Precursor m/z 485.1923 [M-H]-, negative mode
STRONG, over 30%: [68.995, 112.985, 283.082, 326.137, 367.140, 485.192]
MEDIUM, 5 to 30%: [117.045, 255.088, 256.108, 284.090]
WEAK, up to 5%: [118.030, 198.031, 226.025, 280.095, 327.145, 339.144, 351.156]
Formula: C26H26N6O4
Rdbe: 17
Class: Purines and purine derivatives
Smiles: c1cc(NC(=O)COc2ccc(-c3nc4c([nH]3)c(=O)n(CCC)c(=O)n4CCC)cc2)ccc1C#N
Instrument: Orbitrap ID-X
Collision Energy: stepped or merged NCE 20/30/60
